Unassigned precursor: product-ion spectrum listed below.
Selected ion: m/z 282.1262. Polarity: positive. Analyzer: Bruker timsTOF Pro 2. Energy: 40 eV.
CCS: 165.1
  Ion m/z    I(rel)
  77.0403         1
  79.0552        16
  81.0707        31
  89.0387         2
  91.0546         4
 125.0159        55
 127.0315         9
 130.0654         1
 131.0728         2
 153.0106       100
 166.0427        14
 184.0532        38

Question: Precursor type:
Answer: [M+H]+
Question: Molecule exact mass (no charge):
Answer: 281.1183
Question: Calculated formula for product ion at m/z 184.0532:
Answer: C9H11ClNO+
Question: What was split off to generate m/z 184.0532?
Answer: C6H10O
Question: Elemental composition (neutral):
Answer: C15H20ClNO2
Question: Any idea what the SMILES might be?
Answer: Cc1c(Cl)cccc1C(=O)N(C)C1CCC(O)CC1
